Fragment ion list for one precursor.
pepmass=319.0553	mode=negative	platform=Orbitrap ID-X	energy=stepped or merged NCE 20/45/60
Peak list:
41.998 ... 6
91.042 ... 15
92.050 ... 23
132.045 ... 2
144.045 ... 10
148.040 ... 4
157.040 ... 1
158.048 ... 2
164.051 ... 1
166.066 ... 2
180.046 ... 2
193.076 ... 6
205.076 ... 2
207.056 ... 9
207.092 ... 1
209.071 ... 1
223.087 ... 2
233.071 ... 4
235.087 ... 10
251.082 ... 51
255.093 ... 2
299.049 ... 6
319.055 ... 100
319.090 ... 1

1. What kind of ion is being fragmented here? [M-H]-
2. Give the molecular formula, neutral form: C15H13FN2O3S
3. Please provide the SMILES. O=C1CCc2cc(S(=O)(=O)Nc3ccccc3)c(F)cc2N1
